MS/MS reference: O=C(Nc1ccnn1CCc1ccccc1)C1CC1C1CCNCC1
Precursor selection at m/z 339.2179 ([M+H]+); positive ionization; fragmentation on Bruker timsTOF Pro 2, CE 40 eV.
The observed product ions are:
above 30% of base peak: 105.071; 152.108 | 5-30%: 188.119; 84.045; 79.054; 96.082; 108.081 | below 5%: 77.039
CCS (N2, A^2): 181.1
